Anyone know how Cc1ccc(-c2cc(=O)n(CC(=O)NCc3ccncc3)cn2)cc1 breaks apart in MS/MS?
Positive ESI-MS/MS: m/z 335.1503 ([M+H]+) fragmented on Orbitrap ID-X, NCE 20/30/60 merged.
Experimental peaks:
55.018; 0.61 C3H3O+ / 105.069; 0.05 / 106.065; 0.10 / 149.071; 0.05 C8H9N2O+ / 199.086; 0.06 C12H11N2O+ / 217.097; 0.18 / 227.081; 1.00 C13H11N2O2+ / 335.149; 0.28 C19H19N4O2+
